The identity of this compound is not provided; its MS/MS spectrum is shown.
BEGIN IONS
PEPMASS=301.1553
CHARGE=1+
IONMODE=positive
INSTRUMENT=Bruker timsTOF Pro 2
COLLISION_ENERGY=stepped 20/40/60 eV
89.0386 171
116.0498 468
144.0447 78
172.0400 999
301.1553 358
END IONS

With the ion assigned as [M+H]+, the free molecule has mass 301.1553 - 1.0073 = 300.1480.
33 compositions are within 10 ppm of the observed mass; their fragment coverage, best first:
C17H20N2O3 +2.1 ppm, 100%
C10H20N8OS -0.2 ppm, 95%
C12H21ClN6O +5.0 ppm, 68%
C8H22FN6O3P +1.7 ppm, 63%
C9H24N4O5S +4.3 ppm, 58%
Fragment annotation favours C17H20N2O3, with a +2.1 ppm error and RDBE of 9.
Assign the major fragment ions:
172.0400 C10H6NO2+, loss of C7H15NO
144.0447 C9H6NO+, loss of C8H15NO2
116.0498 C8H6N+, loss of C9H15NO3
Substructure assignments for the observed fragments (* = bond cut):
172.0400 *C(=O)c1cccc2ccc(O)nc12
144.0447 *c1cccc2ccc(O)nc12
The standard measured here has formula C17H20N2O3 and structure COCC1(C)CCN(C(=O)c2cccc3ccc(O)nc23)C1.
Alternative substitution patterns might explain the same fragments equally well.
